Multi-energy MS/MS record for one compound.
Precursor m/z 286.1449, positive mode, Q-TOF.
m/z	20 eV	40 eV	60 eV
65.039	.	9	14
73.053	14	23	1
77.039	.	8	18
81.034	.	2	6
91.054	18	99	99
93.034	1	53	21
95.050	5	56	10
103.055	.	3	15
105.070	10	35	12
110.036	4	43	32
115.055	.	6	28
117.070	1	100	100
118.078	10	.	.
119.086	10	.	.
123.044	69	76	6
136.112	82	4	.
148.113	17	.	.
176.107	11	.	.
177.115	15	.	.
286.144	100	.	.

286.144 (C17H20NO3+) rules the low-energy spectrum, and 117.070 (C9H9+) rules the high-energy one.
ADDUCT	[M+H]+
FORMULA	C17H19NO3
SMILES	O=C(COc1ccc(O)cc1)NCCCc1ccccc1
NAME	2-(4-hydroxyphenoxy)-N-(3-phenylpropyl)acetamide
